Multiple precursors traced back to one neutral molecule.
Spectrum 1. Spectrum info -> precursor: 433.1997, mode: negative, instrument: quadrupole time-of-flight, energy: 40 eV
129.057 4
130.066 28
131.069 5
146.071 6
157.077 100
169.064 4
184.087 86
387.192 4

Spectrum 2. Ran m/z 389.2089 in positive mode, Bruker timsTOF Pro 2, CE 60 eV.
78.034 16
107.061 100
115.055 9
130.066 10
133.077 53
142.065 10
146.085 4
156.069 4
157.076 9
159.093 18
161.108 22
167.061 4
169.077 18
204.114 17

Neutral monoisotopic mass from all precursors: 388.2015 from 433.1997 as [M+HCOO]-; 388.2016 from 389.2089 as [M+H]+.
{"formula": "C22H24N6O", "fragments": "from the [M+H]+ precursor, 169.077 C11H9N2+, 161.108 C10H13N2+, 159.093 C10H11N2+, 133.077 C8H9N2+, 107.061 C6H7N2+", "smiles": "O=C(NC1CCN(c2ccccn2)CC1)N1Cc2cnn(-c3ccccc3)c2C1"}
